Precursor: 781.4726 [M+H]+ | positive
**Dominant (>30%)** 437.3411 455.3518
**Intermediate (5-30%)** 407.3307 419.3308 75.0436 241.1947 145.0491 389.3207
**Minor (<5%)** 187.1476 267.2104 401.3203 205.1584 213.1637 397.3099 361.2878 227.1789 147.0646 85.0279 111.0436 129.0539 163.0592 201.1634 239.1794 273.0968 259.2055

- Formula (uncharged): C42H68O13
- NP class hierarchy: Terpenoids > Triterpenoids > Oleanane triterpenoids
- Which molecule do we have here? saikosaponin B
- Propose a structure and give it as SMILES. CC1OC(OC2CCC3(C)C(CCC4(C)C3C=CC3=C5CC(C)(C)CCC5(CO)C(O)CC34C)C2(C)CO)C(O)C(OC2OC(CO)C(O)C(O)C2O)C1O
- List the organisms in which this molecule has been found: Bupleurum falcatum, Bupleurum smithii, Bupleurum chinense
- Instrument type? Orbitrap ID-X
- Which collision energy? NCE 20
